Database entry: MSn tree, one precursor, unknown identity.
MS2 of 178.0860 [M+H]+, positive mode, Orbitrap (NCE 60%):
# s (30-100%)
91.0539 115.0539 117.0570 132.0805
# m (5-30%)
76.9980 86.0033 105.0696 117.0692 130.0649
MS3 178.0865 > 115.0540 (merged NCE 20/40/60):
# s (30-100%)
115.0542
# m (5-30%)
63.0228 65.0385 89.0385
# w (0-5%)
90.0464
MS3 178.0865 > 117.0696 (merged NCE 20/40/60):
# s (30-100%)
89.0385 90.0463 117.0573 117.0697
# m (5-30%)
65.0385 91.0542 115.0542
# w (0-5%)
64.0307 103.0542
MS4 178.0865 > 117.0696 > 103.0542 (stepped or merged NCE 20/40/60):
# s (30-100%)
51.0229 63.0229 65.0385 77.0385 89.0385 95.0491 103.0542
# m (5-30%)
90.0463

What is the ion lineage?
C10H12NO2+ -(CH5NO2)-> C9H7+
C10H12NO2+ -(CH3NO2)-> C9H9+ -(CH2)-> C8H7+
Q: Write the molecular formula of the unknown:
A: C10H11NO2
Q: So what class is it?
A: Organic acids and derivatives > Carboxylic acids and derivatives
Q: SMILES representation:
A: NC1(C(=O)O)Cc2ccccc2C1
